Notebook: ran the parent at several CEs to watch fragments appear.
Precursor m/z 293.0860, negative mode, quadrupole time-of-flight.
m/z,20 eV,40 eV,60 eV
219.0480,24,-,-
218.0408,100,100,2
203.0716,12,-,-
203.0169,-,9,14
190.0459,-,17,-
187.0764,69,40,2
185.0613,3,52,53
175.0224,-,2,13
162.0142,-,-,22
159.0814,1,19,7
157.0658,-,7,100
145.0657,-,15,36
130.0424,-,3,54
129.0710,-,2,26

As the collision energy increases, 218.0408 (C12H10O2S-) gives way to 157.0658 (C11H9O-) as the dominant ion.
1. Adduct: [M-H]-
2. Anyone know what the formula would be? C15H18O4S
3. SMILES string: CCc1ccc2c(CSCC(O)CO)cc(=O)oc2c1
4. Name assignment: 4-{[(2,3-dihydroxypropyl)sulfanyl]methyl}-7-ethyl-2H-chromen-2-one
